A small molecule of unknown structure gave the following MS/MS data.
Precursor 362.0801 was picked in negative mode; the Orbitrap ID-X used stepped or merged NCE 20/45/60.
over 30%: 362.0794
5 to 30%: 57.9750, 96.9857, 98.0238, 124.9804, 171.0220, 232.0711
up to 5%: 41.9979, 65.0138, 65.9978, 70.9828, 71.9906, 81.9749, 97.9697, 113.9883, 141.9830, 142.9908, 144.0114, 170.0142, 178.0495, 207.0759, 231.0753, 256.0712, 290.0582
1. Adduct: [M-H]-
2. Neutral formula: C16H17N3O5S
3. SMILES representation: CCOC(=O)c1csc(NC(=O)C2CC(=O)N(Cc3ccco3)C2)n1
4. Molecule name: ethyl 2-({[1-(furan-2-ylmethyl)-5-oxopyrrolidin-3-yl]carbonyl}amino)-1,3-thiazole-4-carboxylate
